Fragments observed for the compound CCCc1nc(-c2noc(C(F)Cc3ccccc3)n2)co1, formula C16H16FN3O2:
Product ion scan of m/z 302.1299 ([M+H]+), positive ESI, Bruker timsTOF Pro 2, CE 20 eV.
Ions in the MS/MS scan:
strong (>30%): 123.0608 [C8H8F+] 152.0824 [C7H10N3O+] 302.1310 [C16H17FN3O2+]
medium (5-30%): 103.0548 [C8H7+] 135.0612 157.0769 163.0560 177.0829 178.0669 184.0878 [C8H11FN3O+] 185.0746 206.0630
CCS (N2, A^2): 171.9
